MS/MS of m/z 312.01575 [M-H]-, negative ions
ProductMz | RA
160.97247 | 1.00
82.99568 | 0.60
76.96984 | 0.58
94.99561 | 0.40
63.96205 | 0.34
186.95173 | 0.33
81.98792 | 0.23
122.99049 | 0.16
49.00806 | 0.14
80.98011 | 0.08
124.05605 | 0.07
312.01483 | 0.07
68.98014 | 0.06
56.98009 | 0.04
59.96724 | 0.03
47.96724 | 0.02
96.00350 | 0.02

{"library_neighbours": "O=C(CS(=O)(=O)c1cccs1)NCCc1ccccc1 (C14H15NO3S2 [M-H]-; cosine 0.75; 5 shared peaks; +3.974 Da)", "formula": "C13H12FNO3S2", "precursor_ion": "C13H11FNO3S2-", "rdbe": "8", "smiles": "Cc1ccc(F)cc1NC(=O)CS(=O)(=O)c1cccs1", "instrument": "Orbitrap ID-X, MSn scans merged into one pseudo-MS2", "collision_energy": "stepped or merged NCE 20/30/40/60"}
